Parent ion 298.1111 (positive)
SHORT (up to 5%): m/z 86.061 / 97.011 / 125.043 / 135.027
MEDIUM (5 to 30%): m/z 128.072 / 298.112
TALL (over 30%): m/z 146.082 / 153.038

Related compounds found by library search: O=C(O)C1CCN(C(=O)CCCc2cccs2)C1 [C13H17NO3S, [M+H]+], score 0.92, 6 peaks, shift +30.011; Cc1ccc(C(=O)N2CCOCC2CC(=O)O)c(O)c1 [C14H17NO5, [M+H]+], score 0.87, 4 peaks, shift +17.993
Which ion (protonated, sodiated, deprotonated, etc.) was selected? [M+H]+
Mass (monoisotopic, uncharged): 297.1035
What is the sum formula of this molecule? C14H19NO4S
Anyone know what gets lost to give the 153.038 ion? C6H11NO3
List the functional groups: carboxylic acid, amide, morpholine, thiophene
Please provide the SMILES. O=C(O)CC1CN(C(=O)CCCc2cccs2)CCO1
MS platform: Bruker timsTOF Pro 2
Collision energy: 20 eV
Collision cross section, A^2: 163.6
